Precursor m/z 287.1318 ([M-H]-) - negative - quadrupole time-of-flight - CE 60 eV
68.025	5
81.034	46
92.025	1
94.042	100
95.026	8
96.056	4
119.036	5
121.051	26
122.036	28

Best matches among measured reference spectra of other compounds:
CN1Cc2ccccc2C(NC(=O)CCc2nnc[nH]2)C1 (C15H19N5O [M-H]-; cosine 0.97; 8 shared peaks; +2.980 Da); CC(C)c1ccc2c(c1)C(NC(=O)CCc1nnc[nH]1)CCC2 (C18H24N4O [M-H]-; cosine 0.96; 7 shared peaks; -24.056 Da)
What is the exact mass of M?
288.1386
Formulas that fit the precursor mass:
C15H17FN4O (+1.5 ppm), C15H25FS2 (+3.1 ppm), C10H23F2N2O3P (-8.2 ppm); 23 CHNOPSFCl formulas within 10 ppm
Give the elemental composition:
C15H17FN4O
Assigned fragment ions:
122.036 C5H4N3O-, 94.042 C4H4N3-, 81.034 C5H5O-
double_bond_equivalents:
9
Report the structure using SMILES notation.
O=C(CCc1nnc[nH]1)NC1CCCc2ccc(F)cc21
